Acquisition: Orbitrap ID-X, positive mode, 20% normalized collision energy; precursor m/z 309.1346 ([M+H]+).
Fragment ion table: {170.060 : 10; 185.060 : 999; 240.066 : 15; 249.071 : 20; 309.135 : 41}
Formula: C17H16N4O2
Rdbe: 12
Smiles: COc1cc2ccccc2cc1C(=O)N1CC(n2nccn2)C1
